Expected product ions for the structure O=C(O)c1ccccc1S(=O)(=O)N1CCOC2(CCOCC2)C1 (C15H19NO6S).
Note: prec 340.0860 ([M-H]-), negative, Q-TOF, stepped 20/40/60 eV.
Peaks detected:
large, > 30 %: 141.0014	182.0280 | medium, 5–30 %: 77.0402	156.9962	340.0871 | small, ≤ 5 %: 296.0963
